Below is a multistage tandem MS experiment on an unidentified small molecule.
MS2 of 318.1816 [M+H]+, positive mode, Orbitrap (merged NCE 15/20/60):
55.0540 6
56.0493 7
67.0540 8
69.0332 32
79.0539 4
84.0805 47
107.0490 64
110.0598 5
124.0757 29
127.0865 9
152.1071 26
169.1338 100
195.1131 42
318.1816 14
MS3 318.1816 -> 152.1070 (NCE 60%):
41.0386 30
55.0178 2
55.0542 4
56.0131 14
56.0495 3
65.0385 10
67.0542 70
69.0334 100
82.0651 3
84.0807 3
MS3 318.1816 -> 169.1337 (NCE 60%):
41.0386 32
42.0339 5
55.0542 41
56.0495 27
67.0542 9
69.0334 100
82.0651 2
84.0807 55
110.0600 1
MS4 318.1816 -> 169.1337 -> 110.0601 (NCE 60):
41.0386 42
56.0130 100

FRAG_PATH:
C17H24N3O3+ -(C8H10N2O2)-> C9H14NO+
C17H24N3O3+ -(C8H7NO2)-> C9H17N2O+ -(C3H9N)-> C6H8NO+
formula	C17H23N3O3
smiles	C1CC1C(=O)N1CCC(NC(=O)NCc2cccc(O)c2)CC1
